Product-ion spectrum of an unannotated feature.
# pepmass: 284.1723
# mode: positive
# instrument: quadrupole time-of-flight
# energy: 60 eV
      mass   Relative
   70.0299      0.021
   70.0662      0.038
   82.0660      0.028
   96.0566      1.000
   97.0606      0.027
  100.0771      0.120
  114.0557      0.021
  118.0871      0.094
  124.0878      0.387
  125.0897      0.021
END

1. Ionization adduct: [M+H]+
2. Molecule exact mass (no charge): 283.1644
3. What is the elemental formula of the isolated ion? C12H22N5O3+
4. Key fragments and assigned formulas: 124.0878 C6H10N3+; 118.0871 C5H12NO2+; 100.0771 C5H10NO+; 96.0566 C4H6N3+; 70.0662 C4H8N+
5. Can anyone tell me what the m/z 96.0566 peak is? C4H6N3+
6. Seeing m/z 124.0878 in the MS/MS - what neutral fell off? C6H12N2O3
7. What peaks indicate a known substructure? 100.0771 = methylene-morpholinium
8. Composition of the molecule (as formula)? C12H21N5O3
9. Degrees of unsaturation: 5
10. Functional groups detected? alcohol, urea, morpholine
11. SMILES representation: CCn1nc(C)c(CNC(=O)N2CCOCC2CO)n1
12. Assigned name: (3R)-N-[(2-ethyl-5-methyl-2H-1,2,3-triazol-4-yl)methyl]-3-(hydroxymethyl)morpholine-4-carboxamide
